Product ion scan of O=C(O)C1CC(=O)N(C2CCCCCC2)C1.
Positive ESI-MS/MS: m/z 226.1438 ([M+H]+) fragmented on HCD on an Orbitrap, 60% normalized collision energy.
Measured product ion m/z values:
- 130.0494|9.0
- 84.0439|44.3
- 69.0695|5.6
- 56.0492|8.6
- 55.0539|100.0
- 55.0175|2.7
- 41.0384|5.6
